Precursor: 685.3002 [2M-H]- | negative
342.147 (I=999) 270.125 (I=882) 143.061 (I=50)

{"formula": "C18H21N3O4", "fragments": "342.147 C18H20N3O4-; 270.125 C15H16N3O2-; 143.061 C9H7N2-", "smiles": "O=C(O)CCN(C(=O)c1ccc(-n2cccn2)cc1)C1CCOCC1", "name": "3-[N-(oxan-4-yl)-1-[4-(1H-pyrazol-1-yl)phenyl]formamido]propanoic acid", "instrument": "Bruker timsTOF Pro 2", "collision_energy": "stepped 20/40/60 eV", "ccs": "251.2"}
